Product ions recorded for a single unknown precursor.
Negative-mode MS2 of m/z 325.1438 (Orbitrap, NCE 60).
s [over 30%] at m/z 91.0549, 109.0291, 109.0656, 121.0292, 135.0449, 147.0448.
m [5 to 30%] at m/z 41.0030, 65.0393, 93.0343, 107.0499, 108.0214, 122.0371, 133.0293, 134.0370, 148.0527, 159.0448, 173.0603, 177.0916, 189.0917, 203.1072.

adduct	[M-H]-
formula	C20H22O4
smiles	CC(C)=CCc1c(O)ccc2c1OCC(c1ccc(O)cc1O)C2
name	Preglabridin
